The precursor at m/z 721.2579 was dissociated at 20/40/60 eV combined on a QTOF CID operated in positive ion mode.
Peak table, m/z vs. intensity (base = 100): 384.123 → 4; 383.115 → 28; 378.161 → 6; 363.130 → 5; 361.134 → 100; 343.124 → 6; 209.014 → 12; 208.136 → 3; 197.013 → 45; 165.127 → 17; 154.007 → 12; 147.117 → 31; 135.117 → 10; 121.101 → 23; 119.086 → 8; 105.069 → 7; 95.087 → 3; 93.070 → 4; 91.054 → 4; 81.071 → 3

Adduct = [2M+H]+
Neutral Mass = 360.1256
Formula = C17H20N4O3S
Fragments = 197.013 C6H5N4O2S+, 147.117 C11H15+, 121.101 C9H13+
Smiles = O=C(c1nnc(-c2cscn2)o1)N1CC2(CCC2)C1C1CCOCC1
